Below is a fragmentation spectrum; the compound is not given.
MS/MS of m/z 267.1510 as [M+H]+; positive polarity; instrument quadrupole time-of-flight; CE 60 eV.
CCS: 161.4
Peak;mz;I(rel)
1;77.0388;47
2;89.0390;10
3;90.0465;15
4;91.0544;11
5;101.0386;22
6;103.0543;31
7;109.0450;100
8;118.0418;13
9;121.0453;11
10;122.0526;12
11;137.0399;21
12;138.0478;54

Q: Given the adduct [M+H]+, what is the neutral mass? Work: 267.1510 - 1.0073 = 266.1437 Da.
Got 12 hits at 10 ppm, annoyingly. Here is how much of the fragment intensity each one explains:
C14H19FN2O2 +2.5 ppm, 100%
C14H22N2OS -5.9 ppm, 75%
C17H18N2O +6.8 ppm, 65%
C14H19FN2O2 explains m/z 121.0453 as C8H6F+, a fragment for which C14H22N2OS has no subformula.
Chosen: C14H19FN2O2. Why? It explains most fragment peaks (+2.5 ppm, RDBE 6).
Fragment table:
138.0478 C8H7FO+, loss of C6H13N2O
109.0450 C7H6F+, loss of C7H14N2O2; fluorobenzyl
103.0543 C8H7+, loss of C6H13FN2O2
101.0386 C8H5+, loss of C6H15FN2O2
77.0388 C6H5+, loss of C8H15FN2O2; phenyl
Record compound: 1-[1-(3-fluoro-4-methoxyphenyl)ethyl]-3-(2-methylprop-2-en-1-yl)urea [C14H19FN2O2] C=C(C)CNC(=O)NC(C)c1ccc(OC)c(F)c1
